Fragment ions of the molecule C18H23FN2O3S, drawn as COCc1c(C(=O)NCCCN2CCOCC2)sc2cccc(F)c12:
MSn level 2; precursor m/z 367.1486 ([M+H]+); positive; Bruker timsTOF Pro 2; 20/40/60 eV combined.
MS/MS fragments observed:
(70.065,28) (100.076,706) (126.092,110) (128.108,619) (165.018,266)
(193.012,852) (195.010,51) (220.023,615) (222.023,45) (223.022,38)
(248.054,415) (250.070,301) (280.081,58) (335.123,479) (337.121,41)
(367.149,999)
